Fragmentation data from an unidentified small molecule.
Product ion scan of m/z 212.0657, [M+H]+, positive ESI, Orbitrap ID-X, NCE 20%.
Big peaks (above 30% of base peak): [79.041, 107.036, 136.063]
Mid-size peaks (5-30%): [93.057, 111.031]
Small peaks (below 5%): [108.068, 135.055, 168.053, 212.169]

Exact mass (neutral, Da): 211.0593
The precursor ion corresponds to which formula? C8H10N3O4+
m/z 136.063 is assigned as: C7H8N2O+
Elemental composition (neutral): C8H9N3O4
Putative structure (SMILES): O=C(NCCO[N+](=O)[O-])c1cccnc1
Name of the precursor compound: Nicorandil
